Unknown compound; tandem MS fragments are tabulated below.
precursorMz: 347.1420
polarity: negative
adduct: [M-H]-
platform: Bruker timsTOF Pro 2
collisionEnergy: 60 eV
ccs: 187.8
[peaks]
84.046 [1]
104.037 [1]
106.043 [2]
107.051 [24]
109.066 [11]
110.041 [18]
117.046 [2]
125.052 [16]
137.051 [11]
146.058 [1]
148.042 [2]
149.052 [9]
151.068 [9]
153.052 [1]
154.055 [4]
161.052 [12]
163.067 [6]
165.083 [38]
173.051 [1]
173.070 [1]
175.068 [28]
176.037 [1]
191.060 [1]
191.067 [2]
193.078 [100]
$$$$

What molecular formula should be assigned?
C18H21FN2O4
Identify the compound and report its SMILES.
O=C(CC1(C(=O)O)CCCC1)Nc1cc(N2CCCC2=O)ccc1F
